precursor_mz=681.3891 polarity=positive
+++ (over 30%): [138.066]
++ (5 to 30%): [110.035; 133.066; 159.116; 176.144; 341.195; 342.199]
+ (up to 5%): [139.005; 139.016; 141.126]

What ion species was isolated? [2M+H]+. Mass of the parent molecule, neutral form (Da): 340.1899. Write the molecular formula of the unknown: C19H24N4O2. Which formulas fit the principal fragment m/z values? 176.144 C12H18N+; 159.116 C12H15+; 138.066 C6H8N3O+; 110.035 C4H4N3O+. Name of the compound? 2-[2-(2,3-dimethylphenyl)pyrrolidin-1-yl]-N-(1-ethyl-1H-pyrazol-4-yl)-2-oxoacetamide. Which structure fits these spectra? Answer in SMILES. CCn1cc(NC(=O)C(=O)N2CCCC2c2cccc(C)c2C)cn1. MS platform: Bruker timsTOF Pro 2. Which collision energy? 60 eV. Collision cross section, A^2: 278.9.
